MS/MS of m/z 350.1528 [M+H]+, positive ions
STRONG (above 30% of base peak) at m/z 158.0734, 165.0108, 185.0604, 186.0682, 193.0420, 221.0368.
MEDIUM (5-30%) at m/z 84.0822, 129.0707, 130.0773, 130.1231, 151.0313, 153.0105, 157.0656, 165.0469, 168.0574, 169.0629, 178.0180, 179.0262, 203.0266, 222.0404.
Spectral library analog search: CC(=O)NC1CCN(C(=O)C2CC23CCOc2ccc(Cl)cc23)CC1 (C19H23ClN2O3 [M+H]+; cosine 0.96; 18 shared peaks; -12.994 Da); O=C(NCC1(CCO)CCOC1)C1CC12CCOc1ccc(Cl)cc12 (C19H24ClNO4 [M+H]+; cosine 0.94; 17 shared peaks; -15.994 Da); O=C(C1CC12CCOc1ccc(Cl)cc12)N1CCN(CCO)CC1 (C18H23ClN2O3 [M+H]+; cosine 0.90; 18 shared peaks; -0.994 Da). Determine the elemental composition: C19H24ClNO3. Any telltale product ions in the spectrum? 84.0822 = tetrahydropyridinium (piperidine type). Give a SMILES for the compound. N1(C(=O)C2CC23CCOc2ccc(Cl)cc23)CCC(OCC)CC1. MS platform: Bruker timsTOF Pro 2. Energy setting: 40 eV. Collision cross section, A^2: 185.0.
